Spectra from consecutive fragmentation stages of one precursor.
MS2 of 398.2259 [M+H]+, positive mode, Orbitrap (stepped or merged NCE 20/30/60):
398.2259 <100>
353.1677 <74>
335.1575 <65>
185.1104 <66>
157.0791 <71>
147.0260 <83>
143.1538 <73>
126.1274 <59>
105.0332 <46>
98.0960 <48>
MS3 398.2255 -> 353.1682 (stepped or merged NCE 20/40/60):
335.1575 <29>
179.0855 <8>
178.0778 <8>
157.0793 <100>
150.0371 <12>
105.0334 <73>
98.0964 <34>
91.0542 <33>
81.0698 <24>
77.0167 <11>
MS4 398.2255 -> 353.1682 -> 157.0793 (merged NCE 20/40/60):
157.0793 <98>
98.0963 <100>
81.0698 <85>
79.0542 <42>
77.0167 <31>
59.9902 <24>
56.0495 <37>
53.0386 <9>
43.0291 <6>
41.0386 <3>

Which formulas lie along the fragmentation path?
C23H32N3OS+ -(C2H7N)-> C21H25N2OS+ -(C14H12O)-> C7H13N2S+
Q: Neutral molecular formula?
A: C23H31N3OS
Q: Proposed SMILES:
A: CN(C)C1CCCCC1NC(=S)NC(c1ccccc1)C(O)c1ccccc1
